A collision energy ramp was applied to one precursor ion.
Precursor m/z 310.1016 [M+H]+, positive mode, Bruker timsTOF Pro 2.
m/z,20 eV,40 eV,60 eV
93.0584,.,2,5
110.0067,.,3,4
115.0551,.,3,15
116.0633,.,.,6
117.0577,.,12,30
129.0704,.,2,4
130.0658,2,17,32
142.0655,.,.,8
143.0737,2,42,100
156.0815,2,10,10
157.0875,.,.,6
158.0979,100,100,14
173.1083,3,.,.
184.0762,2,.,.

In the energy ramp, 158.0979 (C11H12N+) starts as the base peak and 143.0737 (C10H9N+) ends as it.
1. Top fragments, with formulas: 158.0979 C11H12N+, 156.0815 C11H10N+, 143.0737 C10H9N+, 130.0658 C9H8N+, 117.0577 C8H7N+, 115.0551 C9H7+
2. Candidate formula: C17H15N3OS
3. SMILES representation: n1c(-c2cccs2)noc1CN1CC2(CC2)c2ccccc21
